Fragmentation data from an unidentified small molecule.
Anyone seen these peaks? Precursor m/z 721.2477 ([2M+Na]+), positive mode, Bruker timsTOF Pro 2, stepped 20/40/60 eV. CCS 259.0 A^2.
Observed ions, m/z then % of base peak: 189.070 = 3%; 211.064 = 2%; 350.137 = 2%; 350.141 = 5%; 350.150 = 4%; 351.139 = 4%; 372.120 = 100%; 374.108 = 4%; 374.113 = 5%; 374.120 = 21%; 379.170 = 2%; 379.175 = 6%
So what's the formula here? C16H20ClN5O2
Assigned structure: CCNC(=O)c1cc(Cl)ccc1NCC(=O)Nc1cc(C)nn1C
